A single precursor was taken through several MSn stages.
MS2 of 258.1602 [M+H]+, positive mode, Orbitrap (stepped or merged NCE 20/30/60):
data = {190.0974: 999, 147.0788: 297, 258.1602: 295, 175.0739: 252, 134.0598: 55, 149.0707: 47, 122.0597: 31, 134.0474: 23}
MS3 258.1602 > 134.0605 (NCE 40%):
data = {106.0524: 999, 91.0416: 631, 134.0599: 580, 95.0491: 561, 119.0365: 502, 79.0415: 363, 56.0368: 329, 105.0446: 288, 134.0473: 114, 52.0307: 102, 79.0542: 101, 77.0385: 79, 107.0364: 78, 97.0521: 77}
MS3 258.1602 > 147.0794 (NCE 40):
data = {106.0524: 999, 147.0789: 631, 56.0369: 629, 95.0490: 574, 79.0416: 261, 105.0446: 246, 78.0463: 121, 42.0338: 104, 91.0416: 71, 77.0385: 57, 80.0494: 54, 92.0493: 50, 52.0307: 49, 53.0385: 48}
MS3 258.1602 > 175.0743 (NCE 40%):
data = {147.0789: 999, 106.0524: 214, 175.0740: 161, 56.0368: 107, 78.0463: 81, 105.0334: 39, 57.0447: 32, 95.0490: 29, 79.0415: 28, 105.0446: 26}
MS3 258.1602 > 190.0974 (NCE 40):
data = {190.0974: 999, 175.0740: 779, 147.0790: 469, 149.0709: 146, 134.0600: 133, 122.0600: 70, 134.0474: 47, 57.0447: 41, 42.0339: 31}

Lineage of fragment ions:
C15H20N3O+ -(C7H11O)-> C8H9N3+
C15H20N3O+ -(C6H11)-> C9H9N3O+
C15H20N3O+ -(C5H8)-> C10H12N3O+
- Write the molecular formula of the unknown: C15H19N3O
- Structure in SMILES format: COc1ccc(-c2nc(C)nn2C2CCCC2)cc1
